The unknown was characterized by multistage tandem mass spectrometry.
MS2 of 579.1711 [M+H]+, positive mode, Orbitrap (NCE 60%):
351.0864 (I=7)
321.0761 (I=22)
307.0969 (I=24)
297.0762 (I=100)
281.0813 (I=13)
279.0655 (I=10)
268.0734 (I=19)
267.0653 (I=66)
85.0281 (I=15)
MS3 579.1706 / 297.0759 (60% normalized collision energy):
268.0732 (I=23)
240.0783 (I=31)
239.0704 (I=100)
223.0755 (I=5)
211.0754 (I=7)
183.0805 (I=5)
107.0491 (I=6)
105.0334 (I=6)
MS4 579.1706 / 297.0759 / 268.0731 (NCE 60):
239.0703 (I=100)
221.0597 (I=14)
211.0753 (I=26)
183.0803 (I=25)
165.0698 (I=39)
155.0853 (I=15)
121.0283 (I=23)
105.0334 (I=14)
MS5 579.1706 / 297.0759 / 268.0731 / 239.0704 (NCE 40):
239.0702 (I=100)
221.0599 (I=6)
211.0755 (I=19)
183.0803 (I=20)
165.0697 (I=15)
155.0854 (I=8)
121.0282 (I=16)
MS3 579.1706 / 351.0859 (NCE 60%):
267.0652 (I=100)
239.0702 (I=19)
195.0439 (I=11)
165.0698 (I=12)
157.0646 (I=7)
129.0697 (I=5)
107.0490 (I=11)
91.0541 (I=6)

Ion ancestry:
C27H31O14+, minus C10H18O9 gives C17H13O5+, minus CHO gives C16H12O4+, minus CHO gives C15H11O3+
C27H31O14+, minus C7H16O8 gives C20H15O6+
Formula: C27H30O14
Smiles: O=c1c(-c2ccc(OC3OC(CO)C(O)C(O)C3O)cc2)coc2c(C3OC(CO)C(O)C(O)C3O)c(O)ccc12
